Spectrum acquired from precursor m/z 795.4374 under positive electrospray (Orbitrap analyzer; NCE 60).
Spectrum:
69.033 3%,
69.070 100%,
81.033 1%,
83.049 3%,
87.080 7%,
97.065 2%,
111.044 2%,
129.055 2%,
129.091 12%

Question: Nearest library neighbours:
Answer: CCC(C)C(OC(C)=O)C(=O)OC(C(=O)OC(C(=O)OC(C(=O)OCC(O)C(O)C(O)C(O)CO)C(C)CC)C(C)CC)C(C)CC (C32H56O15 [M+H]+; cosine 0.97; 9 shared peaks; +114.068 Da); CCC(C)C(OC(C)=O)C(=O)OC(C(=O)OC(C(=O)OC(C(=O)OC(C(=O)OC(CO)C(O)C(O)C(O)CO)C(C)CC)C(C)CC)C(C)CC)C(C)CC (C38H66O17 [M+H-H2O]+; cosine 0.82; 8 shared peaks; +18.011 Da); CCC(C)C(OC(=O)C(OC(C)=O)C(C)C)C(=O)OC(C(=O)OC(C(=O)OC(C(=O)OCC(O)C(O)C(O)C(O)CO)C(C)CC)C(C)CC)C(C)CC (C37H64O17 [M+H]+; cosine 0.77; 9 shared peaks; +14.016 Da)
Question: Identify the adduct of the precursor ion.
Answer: [M+H]+
Question: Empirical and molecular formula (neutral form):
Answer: C38H66O17
Question: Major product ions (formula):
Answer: 129.091 C7H13O2+, 87.080 C5H11O+, 69.070 C5H9+
Question: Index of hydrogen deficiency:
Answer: 6
Question: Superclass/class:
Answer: Carboxylic acids and derivatives / Hexacarboxylic acids and derivatives
Question: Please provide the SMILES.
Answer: C(C)(CC)C(OC(=O)C(OC(C)=O)C(C)CC)C(=O)OC(C(=O)OC(C(=O)OC(C(=O)OCC(O)C(O)C(O)C(O)CO)C(C)CC)C(C)CC)C(C)CC
